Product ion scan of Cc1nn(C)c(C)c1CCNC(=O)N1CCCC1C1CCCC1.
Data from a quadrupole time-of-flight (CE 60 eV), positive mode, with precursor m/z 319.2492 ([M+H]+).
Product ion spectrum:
| Mass | INTENSITY % |
| ----- | ----- |
| 67.0549 | 31 |
| 77.0394 | 14 |
| 79.0546 | 44 |
| 80.0500 | 12 |
| 81.0577 | 10 |
| 81.0703 | 80 |
| 82.0656 | 21 |
| 86.0606 | 14 |
| 91.0548 | 9 |
| 93.0707 | 14 |
| 94.0662 | 14 |
| 95.0863 | 20 |
| 96.0814 | 17 |
| 100.0764 | 18 |
| 110.0972 | 10 |
| 122.0851 | 11 |
| 122.0976 | 20 |
| 137.1085 | 100 |
| 138.1287 | 13 |
| 180.1136 | 13 |
